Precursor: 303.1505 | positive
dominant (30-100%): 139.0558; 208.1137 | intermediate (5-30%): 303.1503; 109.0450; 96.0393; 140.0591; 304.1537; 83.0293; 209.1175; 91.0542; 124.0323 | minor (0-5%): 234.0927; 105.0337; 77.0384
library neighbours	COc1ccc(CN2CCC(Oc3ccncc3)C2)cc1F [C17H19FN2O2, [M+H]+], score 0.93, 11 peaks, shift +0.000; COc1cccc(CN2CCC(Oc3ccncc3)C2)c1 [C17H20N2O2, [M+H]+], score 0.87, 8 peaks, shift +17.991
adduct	[M+H]+
formula	C17H19FN2O2
smiles	COc1cccc(CN2CCC(Oc3cccnc3)C2)c1F
instrument	Bruker timsTOF Pro 2
collision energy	20/40/60 eV combined
ccs	159.7
